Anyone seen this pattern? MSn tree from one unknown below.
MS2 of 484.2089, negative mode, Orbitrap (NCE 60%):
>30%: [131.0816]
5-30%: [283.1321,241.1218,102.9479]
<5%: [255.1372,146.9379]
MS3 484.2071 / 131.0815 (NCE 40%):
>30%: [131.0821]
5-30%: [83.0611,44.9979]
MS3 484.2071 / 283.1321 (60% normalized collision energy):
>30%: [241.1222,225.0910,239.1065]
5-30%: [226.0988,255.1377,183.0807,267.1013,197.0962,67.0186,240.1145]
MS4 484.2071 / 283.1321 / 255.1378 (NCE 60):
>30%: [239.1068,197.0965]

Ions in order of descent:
C25H30N3O7-, minus C7H11N3O4 gives C18H19O3-, minus CO gives C17H19O2-
What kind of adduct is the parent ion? [M-H]-. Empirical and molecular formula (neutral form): C25H31N3O7. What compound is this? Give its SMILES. c12cc3c(C(C)(C)C)coc3c(C)c1oc(=O)c(CC(=O)NC(CCCNC(N)=O)C(=O)O)c2C. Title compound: EiM07-29236.
